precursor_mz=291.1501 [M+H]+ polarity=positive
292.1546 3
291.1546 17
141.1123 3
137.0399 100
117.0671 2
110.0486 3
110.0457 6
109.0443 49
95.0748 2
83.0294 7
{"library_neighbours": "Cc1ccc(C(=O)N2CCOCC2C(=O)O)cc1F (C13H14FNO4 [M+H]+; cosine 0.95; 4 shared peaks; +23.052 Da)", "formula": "C16H19FN2O2", "fragments": "137.0399 C8H6FO+, 109.0443 C7H6F+", "smiles": "Cc1ccc(F)cc1C(=O)N1CCCC2C(=O)N(C)CC21", "instrument": "Bruker timsTOF Pro 2", "collision_energy": "20/40/60 eV combined", "ccs": "166.4"}
